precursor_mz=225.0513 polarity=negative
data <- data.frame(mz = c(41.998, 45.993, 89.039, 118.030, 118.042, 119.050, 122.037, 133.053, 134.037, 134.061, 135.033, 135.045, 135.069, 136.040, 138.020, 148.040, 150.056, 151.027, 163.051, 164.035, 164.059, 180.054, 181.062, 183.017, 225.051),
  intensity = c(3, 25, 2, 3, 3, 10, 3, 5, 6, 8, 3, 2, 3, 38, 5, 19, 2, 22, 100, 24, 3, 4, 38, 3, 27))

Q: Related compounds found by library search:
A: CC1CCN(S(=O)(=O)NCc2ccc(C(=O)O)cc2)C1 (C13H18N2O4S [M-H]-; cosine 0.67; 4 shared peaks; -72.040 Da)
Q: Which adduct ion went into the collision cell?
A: [M-H]-
Q: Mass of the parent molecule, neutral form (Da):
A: 226.0590
Q: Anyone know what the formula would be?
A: C9H10N2O5
Q: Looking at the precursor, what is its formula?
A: C9H9N2O5-
Q: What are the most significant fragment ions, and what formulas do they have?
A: 181.062 C8H9N2O3-; 164.035 C8H6NO3-; 163.051 C8H7N2O2-; 151.027 C7H5NO3-; 148.040 C8H6NO2-; 136.040 C7H6NO2-; 119.050 C8H7O-; 45.993 NO2-
Q: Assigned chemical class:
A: Carboxylic acids and derivatives / Amino acids, peptides, and analogues
Q: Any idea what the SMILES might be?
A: NC(Cc1ccc(O)c([N+](=O)[O-])c1)C(=O)O
Q: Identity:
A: 3-Nitro-L-tyrosine
Q: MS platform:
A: Orbitrap ID-X
Q: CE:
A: stepped or merged NCE 20/30/60
